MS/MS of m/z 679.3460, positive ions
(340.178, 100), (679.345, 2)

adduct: [2M+H]+
formula: C18H21N5O2
instrument: Bruker timsTOF Pro 2
collision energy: 20 eV
ccs: 245.0
